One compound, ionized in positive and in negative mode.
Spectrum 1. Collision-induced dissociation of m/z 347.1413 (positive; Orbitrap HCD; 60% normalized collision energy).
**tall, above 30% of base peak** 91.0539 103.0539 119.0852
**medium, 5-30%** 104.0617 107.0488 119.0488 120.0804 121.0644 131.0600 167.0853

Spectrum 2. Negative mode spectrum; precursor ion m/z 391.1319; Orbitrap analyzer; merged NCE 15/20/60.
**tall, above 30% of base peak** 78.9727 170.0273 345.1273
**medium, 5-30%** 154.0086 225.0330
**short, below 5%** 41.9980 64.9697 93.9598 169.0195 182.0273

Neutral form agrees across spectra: 346.1340 from 347.1413 as [M+H]+; 346.1337 from 391.1319 as [M+HCOO]-.
What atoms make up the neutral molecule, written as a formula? C18H22N2O3S
Fragment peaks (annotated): from the [M+HCOO]- precursor, 345.1273 C18H21N2O3S-; 225.0330 C9H9N2O3S-; 170.0273 C7H8NO2S-; 154.0086 C7H6O2S-; 78.9727 HNO2S-
What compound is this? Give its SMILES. CCC(C(=O)NCCc1ccc(S(N)(=O)=O)cc1)c1ccccc1
Name: 2-phenyl-N-[2-(4-sulfamoylphenyl)ethyl]butanamide
